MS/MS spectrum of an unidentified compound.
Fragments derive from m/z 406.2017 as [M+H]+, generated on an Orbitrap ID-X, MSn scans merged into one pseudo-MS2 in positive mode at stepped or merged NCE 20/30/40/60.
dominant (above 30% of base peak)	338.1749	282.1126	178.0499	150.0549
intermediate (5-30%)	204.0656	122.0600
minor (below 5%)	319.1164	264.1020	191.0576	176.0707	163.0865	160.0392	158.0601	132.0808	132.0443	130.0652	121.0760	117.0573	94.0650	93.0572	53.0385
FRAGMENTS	338.1749 C21H24NO3+, 282.1126 C17H16NO3+, 178.0499 C9H8NO3+, 150.0549 C8H8NO2+, 122.0600 C7H8NO+
FORMULA	C25H27NO4
SMILES	CCCCOC(=O)C1=C(C)NC2=C(C(=O)CC(c3ccccc3)C2)C1c1ccco1
